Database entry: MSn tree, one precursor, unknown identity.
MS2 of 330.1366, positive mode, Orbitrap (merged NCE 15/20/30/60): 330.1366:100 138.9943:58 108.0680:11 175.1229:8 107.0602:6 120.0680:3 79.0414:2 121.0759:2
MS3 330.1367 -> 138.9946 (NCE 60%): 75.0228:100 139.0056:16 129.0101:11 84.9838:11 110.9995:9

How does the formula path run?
C18H21ClN3O+ -(C11H17N3)-> C7H4ClO+
Adduct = [M+H]+
Formula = C18H20ClN3O
Smiles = O=C(NCC1CCN(c2ccncc2)CC1)c1ccccc1Cl
